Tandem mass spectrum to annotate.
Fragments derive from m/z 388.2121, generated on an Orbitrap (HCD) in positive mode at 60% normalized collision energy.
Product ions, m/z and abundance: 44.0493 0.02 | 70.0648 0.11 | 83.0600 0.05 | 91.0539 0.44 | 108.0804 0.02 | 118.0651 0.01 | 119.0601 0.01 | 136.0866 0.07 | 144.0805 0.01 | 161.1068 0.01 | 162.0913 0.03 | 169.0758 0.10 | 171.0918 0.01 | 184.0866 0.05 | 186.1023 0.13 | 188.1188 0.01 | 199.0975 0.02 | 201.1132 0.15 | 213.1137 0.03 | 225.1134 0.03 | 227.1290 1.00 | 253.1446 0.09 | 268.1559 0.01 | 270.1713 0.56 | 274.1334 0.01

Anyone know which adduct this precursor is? [M+H]+. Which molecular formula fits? C23H25N5O. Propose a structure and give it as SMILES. Cc1ccc(Nc2ccc(N3CCN(C(=O)Cc4ccccc4)CC3)nn2)cc1.
